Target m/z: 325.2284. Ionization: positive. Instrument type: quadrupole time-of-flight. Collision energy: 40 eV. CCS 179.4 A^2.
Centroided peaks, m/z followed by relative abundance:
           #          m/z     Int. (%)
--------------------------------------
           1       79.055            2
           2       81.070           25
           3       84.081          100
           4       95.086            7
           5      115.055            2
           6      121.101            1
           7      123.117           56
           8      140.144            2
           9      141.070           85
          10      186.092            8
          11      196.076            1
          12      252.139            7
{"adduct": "[M+H]+", "formula": "C21H28N2O", "smiles": "CC1(C)CC(NC(=O)Cc2cccc3ccccc23)CC(C)(C)N1"}
